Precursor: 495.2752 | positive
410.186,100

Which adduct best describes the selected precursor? [M+H]+
Monoisotopic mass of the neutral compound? 494.2682
Possible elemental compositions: C31H34N4O2 (-0.5 ppm), C22H36FN8O2P (-0.7 ppm), C22H40ClFN4O5 (+1.6 ppm), C19H42F3N4O3PS (+2.4 ppm), C29H33F3N4 (+4.4 ppm); 87 CHNOPSFCl formulas within 5 ppm
Anyone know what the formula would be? C31H34N4O2
Precursor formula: C31H35N4O2+
Major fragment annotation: 410.186 C26H24N3O2+
Which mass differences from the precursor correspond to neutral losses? C5H11N (piperidine) to 410.186
What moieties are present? amide, tertiary amine, benzene ring, indole, piperidine
Give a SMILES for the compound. CCN(C)C(=O)c1ccc2c(C(=Nc3ccc(CN4CCCCC4)cc3)c3ccccc3)c(O)[nH]c2c1
Which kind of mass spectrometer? Orbitrap ID-X
Energy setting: NCE 20%
